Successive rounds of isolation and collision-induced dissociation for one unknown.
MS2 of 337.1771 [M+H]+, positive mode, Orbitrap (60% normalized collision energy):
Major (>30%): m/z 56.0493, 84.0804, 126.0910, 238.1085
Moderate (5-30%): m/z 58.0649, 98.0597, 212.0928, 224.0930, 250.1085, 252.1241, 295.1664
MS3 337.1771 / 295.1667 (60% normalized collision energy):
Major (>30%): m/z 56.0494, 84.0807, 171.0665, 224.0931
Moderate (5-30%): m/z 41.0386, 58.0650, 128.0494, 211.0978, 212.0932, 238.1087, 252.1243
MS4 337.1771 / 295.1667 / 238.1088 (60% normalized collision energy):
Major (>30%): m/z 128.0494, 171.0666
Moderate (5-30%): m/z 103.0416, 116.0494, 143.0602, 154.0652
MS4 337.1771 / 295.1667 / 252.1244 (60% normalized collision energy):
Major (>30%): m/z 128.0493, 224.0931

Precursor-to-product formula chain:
C18H21N6O+, minus C2H2O gives C16H19N6+, minus C3H7N gives C13H12N5+
C18H21N6O+, minus C2H2O gives C16H19N6+, minus C2H5N gives C14H14N5+
{"formula": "C18H20N6O", "smiles": "CC(=O)N1CCCN(c2cc(-c3ccccc3)nc3ncnn23)CC1"}
